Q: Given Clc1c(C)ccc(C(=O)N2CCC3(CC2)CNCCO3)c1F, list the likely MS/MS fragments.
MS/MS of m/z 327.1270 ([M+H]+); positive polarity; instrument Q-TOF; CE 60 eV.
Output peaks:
abundant [30-100%]	143.0062 [C7H5ClF+],171.0011 [C8H5ClFO+]
less abundant [5-30%]	107.0297 [C7H4F+],108.0374 [C7H5F+],116.9907,83.0298
